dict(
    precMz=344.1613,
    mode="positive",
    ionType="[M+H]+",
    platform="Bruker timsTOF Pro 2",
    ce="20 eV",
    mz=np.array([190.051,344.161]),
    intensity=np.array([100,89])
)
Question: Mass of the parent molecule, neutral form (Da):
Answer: 343.1532
Question: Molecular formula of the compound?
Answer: C18H21N3O4
Question: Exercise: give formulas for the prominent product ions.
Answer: 190.051 C10H8NO3+
Question: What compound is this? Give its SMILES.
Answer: CC1Oc2c(cccc2C(=O)N2CCC(N3CCCC3=O)C2)NC1=O
